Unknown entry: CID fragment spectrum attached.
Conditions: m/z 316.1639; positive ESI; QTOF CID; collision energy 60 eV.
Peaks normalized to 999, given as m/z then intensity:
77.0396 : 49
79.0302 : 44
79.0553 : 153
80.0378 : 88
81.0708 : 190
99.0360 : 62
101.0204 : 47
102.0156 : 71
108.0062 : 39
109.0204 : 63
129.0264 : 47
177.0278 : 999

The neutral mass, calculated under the [M+H]+ assumption, is 316.1639 - 1.0073 = 315.1566 Da.
Formula: C15H20F3N3O, +2.5 ppm, RDBE 6 (one of 31 candidates at 10 ppm).
What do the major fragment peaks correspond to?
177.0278 C6H4F3N2O+, loss of C9H17N
129.0264 C5H3F2N2+, loss of C10H18FNO
81.0708 C6H9+, loss of C9H12F3N3O
We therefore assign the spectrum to CC(C)C1N(C(=O)c2cc(C(F)(F)F)nn2C)CC12CCC2, a compound of formula C15H20F3N3O.
